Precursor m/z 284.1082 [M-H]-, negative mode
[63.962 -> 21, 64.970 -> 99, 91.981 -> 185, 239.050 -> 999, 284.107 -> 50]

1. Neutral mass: 285.1147
2. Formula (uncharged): C12H19N3O3S
3. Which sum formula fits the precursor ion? C12H18N3O3S-
4. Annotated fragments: 239.050 C10H11N2O3S-, 91.981 CH2NO2S-, 64.970 HO2S-
5. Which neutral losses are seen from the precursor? C2H7N (dimethylamine or ethylamine) to 239.050
6. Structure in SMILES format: Cc1cccc(C)c1NC(=O)CNS(=O)(=O)N(C)C
7. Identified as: N-(2,6-dimethylphenyl)-2-[(dimethylsulfamoyl)amino]acetamide
8. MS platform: Bruker timsTOF Pro 2
9. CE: 20/40/60 eV combined
